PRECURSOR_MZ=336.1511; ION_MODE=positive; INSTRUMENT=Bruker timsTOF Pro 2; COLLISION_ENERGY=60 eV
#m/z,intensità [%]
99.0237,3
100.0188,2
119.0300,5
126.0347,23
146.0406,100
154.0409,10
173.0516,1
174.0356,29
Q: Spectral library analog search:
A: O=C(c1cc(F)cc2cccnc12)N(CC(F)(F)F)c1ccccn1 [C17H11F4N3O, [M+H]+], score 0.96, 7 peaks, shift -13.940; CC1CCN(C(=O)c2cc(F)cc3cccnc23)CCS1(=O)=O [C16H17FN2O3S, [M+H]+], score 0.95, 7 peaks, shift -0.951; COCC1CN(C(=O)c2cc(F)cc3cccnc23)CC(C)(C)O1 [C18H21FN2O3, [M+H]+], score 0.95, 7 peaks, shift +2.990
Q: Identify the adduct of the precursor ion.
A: [M+H]+
Q: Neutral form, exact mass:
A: 335.1434
Q: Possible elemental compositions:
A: C9H23F2N5O4S (-0.2 ppm), C20H18FN3O (+1.3 ppm), C10H24F3N5S2 (+3.9 ppm); 44 CHNOPSFCl formulas within 10 ppm
Q: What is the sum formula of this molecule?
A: C20H18FN3O
Q: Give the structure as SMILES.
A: O=C(c1cc(F)cc2cccnc12)N(c1ccccn1)C1CCCC1
